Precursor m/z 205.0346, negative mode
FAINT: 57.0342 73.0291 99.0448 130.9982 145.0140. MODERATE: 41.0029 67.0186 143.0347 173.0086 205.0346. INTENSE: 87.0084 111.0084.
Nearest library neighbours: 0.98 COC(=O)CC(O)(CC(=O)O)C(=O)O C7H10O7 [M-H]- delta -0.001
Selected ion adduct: [M-H]-
Formula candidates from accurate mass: C6H5F3N4O (+1.6 ppm), C8H9ClF2N2 (-1.7 ppm), C8H11FO3S (+2.8 ppm), C7H10O7 (-3.8 ppm)
Neutral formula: C7H10O7
Can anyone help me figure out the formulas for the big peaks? 173.0086 C6H5O6-, 143.0347 C6H7O4-, 111.0084 C5H3O3-, 87.0084 C3H3O3-, 67.0186 C4H3O-, 41.0029 C2HO-
Detected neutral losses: CH4O (methanol) to 173.0086
Class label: Organic acids and derivatives > Carboxylic acids and derivatives > Tricarboxylic acids and derivatives
What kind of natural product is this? Fatty acids / Fatty Acids and Conjugates
Report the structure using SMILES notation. COC(=O)C(O)(CC(=O)O)CC(=O)O
Proposed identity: 3-Hydroxy-3-(methoxycarbonyl)pentanedioic acid
Source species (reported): Citrus trifoliata
Which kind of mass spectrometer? Orbitrap ID-X
CE: NCE 15/20/60 merged
